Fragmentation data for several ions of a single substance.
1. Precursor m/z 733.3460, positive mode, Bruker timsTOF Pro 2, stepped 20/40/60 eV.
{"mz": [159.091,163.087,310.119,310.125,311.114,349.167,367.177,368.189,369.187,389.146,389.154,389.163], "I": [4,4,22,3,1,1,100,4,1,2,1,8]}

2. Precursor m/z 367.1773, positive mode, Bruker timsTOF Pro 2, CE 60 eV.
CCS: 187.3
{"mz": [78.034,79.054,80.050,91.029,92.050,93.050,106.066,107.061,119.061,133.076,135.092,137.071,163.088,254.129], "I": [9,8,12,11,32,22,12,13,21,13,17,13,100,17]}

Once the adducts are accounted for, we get 366.1694 from 733.3460 as [2M+H]+, 366.1700 from 367.1773 as [M+H]+.
formula: C20H22N4O3
fragments: from the [2M+H]+ precursor, 367.177 C20H23N4O3+, 310.119 C17H16N3O3+, 163.087 C9H11N2O+, 159.091 C10H11N2+
smiles: O=C(NC1CC1)c1cccc(NC(=O)c2cc(N3CCOCC3)ccn2)c1
